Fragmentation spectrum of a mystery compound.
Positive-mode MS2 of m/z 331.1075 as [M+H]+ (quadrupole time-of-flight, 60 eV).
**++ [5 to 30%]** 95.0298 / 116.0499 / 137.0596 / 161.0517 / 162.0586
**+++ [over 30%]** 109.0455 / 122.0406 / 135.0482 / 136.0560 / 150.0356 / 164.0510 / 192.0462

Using [M+H]+, the arithmetic 331.1075 - 1.0073 gives 330.1002 Da for M.
77 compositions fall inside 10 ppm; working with C15H14F4N2O2 (+3.3 ppm; RDBE 8).
How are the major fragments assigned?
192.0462 C10H7FNO2+, loss of C5H8F3N
164.0510 C9H7FNO+, loss of C6H8F3NO
162.0586 C9H7FN2+, loss of C6H8F3O2
136.0560 C8H7FN+, loss of C7H8F3NO2
135.0482 C8H6FN+, loss of C7H9F3NO2
122.0406 C7H5FN+, loss of C8H10F3NO2
116.0499 C8H6N+, loss of C7H9F4NO2
Explained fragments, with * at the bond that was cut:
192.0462 *C(=O)c1cc2c(cc1F)NC(=O)CC2
164.0510 *c1cc2c(cc1F)NC(=O)CC2
Verdict: 7-fluoro-2-oxo-N-(prop-2-en-1-yl)-N-(2,2,2-trifluoroethyl)-1,2,3,4-tetrahydroquinoline-6-carboxamide, formula C15H14F4N2O2, SMILES C=CCN(CC(F)(F)F)C(=O)c1cc2c(cc1F)NC(=O)CC2.
